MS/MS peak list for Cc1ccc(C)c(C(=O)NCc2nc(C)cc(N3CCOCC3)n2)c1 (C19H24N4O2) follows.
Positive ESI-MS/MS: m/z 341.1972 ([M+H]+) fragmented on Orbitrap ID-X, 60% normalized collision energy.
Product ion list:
- major (above 30% of base peak): 133.0644 [C9H9O+], 105.0694 [C8H9+]
- moderate (5-30%): 123.0800, 86.0596 [C4H8NO+], 79.0538
- minor (below 5%): 103.0538 [C8H7+], 107.0599 [C6H7N2+], 192.1129 [C10H14N3O+]
